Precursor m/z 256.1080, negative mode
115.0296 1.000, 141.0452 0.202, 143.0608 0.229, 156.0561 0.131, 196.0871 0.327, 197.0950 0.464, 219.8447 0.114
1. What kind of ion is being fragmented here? [M-H]-
2. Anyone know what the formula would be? C14H15N3O2
3. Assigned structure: Cn1nc(C2CC2)c2c(C(=O)O)cc(C3CC3)nc21
4. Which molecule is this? 3,6-Dicyclopropyl-1-methyl-1H-pyrazolo[3,4-b]pyridine-4-carboxylic acid
5. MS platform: Orbitrap ID-X
6. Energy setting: NCE 60%
